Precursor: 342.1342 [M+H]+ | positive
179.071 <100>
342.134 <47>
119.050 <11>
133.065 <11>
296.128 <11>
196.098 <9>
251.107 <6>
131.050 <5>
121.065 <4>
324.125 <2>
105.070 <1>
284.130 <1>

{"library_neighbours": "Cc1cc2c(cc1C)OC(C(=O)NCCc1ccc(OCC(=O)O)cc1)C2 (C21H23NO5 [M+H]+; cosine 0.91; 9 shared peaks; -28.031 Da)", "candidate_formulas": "C19H19NO5 (+1.8 ppm), C11H20F5NO5 (+2.2 ppm), C14H28ClNO2S2 (+5.6 ppm), C9H18ClF2N9O (-6.4 ppm), C13H24ClNO7 (+8.2 ppm); 58 CHNOPSFCl formulas within 10 ppm", "formula": "C19H19NO5", "precursor_ion": "C19H20NO5+", "fragments": "296.128 C18H18NO3+; 196.098 C10H14NO3+; 179.071 C10H11O3+; 133.065 C9H9O+; 119.050 C8H7O+", "smiles": "O=C(O)COc1ccc(CCNC(=O)C2Cc3ccccc3O2)cc1", "name": "2-(4-{2-[(2,3-dihydro-1-benzofuran-2-yl)formamido]ethyl}phenoxy)acetic acid", "instrument": "Bruker timsTOF Pro 2", "collision_energy": "20 eV", "ccs": "175.4"}
